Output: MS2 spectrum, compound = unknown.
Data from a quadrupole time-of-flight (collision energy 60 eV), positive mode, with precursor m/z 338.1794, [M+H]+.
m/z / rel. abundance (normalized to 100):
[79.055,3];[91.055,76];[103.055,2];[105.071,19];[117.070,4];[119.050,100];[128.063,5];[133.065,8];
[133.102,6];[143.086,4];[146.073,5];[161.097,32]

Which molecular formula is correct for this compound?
C18H27NO3S
Propose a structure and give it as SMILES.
CCS(=O)(=O)C1CCN(Cc2cccc3c2OC(C)(C)C3)CC1
